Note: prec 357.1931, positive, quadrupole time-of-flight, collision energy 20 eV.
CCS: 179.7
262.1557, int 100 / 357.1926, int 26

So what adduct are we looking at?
[M+H]+
Neutral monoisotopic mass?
356.1848
Formulas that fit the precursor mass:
C19H24N4O3 (+2.8 ppm), C14H25ClN8O (+5.2 ppm), C15H30ClFN2O4 (-5.6 ppm), C14H30F2N4S2 (-6.1 ppm), C16H30F2O4S (+7.1 ppm); 49 CHNOPSFCl formulas within 10 ppm
Empirical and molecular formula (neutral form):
C19H24N4O3
Identify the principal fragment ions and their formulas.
262.1557 C14H20N3O2+
What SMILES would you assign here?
COC1CC(COc2cccnc2)N(C(=O)c2cc(N(C)C)ccn2)C1
